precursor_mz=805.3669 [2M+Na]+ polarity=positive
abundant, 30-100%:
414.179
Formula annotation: C23H25N3O3
Fragment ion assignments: 414.179 C23H25N3NaO3+
MS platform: Bruker timsTOF Pro 2
Which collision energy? 60 eV
CCS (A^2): 283.5
